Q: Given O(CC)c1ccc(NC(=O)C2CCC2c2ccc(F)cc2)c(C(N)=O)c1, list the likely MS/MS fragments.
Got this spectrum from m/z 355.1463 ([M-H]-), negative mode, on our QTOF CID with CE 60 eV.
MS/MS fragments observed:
186.044 [999] [C10H6N2O2-]
134.024 [440] [C7H4NO2-]
132.033 [354] [C7H4N2O-]
159.020 [276] [C8H3N2O2-]
158.049 [252] [C9H6N2O-]
107.037 [180] [C6H5NO-]
160.040 [178] [C9H6NO2-]
161.048 [125] [C9H7NO2-]
133.040 [86] [C7H5N2O-]
150.043 [66] [C7H6N2O2-]
177.031 [61] [C8H5N2O3-]
117.045 [56] [C7H5N2-]
185.035 [52] [C10H5N2O2-]
106.029 [52] [C6H4NO-]
133.052 [31] [C8H7NO-]
Ion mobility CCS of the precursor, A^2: 202.9
